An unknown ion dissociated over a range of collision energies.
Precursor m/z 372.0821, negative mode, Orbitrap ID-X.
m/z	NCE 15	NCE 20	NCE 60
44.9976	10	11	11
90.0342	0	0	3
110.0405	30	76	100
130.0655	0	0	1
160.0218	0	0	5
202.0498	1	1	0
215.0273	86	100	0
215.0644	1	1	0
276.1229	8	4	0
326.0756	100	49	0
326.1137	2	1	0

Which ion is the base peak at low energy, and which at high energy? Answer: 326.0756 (C17H13FN3OS-) and 110.0405 (C6H5FN-), respectively.
1. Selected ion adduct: [M+HCOO]-
2. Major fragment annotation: 326.0756 C17H13FN3OS-; 110.0405 C6H5FN-
3. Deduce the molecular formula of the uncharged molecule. C17H14FN3OS
4. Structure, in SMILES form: O=C(NCc1cccnc1-c1cccs1)Nc1ccccc1F
